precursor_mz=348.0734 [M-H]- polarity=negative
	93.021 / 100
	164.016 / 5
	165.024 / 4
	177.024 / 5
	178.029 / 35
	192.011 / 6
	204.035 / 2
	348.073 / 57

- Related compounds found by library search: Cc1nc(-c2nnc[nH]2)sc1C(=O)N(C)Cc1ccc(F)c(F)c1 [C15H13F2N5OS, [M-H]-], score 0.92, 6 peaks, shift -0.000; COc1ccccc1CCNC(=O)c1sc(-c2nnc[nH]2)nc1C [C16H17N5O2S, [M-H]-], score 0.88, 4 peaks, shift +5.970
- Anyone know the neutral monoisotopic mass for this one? 349.0809
- Identify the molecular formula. C15H13F2N5OS
- What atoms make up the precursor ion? C15H12F2N5OS-
- Write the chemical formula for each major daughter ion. 192.011 C7H4N4OS-; 177.024 C7H5N4S-; 165.024 C6H5N4S-
- Deduced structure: Cc1nc(-c2nnc[nH]2)sc1C(=O)N(C)Cc1ccc(F)cc1F
- Which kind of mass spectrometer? Bruker timsTOF Pro 2
- CE: 40 eV
- Collision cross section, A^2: 183.9
